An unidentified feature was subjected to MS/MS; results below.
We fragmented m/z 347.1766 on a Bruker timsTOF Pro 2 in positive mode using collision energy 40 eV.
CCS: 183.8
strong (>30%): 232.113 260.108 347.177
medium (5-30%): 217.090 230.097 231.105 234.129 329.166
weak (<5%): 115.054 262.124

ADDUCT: [M+H]+
PRECURSOR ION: C22H23N2O2+
FRAGMENTS: 260.108 C18H14NO+, 234.129 C17H16N+, 232.113 C17H14N+
FORMULA: C22H22N2O2
SMILES: Cc1nc2ccccc2c(-c2ccccc2)c1CC(=O)N1CCC(O)C1
